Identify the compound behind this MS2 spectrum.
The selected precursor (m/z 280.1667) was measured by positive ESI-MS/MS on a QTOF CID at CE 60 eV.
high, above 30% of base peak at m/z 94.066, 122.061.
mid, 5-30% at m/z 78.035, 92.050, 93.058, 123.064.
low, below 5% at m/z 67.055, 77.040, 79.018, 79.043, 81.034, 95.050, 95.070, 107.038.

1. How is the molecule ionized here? [M+H]+
2. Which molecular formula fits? C14H21N3O3
3. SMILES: COc1ccc(CN2CCCC(O)(CC(N)=O)C2)cn1
